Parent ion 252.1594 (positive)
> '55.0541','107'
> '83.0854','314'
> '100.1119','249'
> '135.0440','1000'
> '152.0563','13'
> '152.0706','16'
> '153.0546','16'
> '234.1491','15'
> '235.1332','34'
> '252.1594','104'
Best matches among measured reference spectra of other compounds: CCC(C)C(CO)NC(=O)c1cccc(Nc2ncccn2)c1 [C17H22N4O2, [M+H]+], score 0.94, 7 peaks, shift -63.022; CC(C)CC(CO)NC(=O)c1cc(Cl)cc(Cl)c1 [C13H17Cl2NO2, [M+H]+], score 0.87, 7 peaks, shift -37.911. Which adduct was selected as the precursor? [M+H]+. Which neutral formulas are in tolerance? C14H21NO3 (-0.1 ppm), C12H23F2NS (+0.8 ppm), C7H21N7OS (-2.8 ppm), C9H22ClN5O (+3.3 ppm); 6 CHNOPSFCl formulas within 5 ppm. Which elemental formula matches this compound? C14H21NO3. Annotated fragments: 135.0440 C8H7O2+; 100.1119 C6H14N+; 83.0854 C6H11+. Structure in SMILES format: COc1cccc(C(=O)NC(CO)CC(C)C)c1. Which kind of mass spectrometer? Orbitrap ID-X. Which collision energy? NCE 20.
